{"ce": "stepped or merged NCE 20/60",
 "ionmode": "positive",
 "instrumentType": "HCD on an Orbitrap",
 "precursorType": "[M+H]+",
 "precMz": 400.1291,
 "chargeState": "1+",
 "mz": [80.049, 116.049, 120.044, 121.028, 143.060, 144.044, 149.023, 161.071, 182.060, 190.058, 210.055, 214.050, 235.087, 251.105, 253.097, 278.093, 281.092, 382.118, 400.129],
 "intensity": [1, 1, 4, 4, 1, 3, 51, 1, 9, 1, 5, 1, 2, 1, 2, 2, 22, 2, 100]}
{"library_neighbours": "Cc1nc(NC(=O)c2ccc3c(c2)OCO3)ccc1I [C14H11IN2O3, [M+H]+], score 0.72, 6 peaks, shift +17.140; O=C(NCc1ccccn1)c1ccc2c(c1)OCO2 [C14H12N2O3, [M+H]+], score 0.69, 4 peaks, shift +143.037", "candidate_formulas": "C23H17N3O4 (-0.2 ppm), C18H20F3N3O2S (-2.5 ppm), C12H25ClF3N3O4S (+3.0 ppm), C20H24ClF2NOS (-4.2 ppm); 80 CHNOPSFCl formulas within 5 ppm", "formula": "C23H17N3O4", "fragments": "210.055 C13H8NO2+, 182.060 C12H8NO+, 149.023 C8H5O3+, 121.028 C7H5O2+, 120.044 C7H6NO+", "smiles": "Cc1nc2ccccc2c(=O)n1-c1cccc(NC(=O)c2ccc3c(c2)OCO3)c1"}
